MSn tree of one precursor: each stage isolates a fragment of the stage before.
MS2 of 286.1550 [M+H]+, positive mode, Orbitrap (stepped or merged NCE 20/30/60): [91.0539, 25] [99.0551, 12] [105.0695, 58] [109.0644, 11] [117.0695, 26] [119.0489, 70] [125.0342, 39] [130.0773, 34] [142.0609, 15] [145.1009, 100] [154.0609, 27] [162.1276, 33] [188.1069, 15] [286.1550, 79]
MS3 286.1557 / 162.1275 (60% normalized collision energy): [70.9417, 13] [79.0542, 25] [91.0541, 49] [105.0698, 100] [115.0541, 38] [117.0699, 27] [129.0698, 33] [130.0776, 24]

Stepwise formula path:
C16H20N3O2+, minus C5H4N2O2 gives C11H16N+
Formula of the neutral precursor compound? C16H19N3O2. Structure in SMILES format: Cc1cc(NC(=O)N2CCC(c3ccccc3C)C2)no1.
